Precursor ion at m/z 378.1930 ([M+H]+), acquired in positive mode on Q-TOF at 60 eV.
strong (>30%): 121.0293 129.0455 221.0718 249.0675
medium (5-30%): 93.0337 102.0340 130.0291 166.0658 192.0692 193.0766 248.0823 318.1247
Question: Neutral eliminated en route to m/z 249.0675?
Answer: C6H15N3
Question: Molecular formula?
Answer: C21H23N5O2
Question: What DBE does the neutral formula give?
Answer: 13
Question: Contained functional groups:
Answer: amide, primary amine, tertiary amine, benzene ring, piperazine, pyrimidine
Question: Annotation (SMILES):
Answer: CN1CCN(C(=O)c2ccc(-n3cnc4ccccc4c3=O)cc2)C(CN)C1
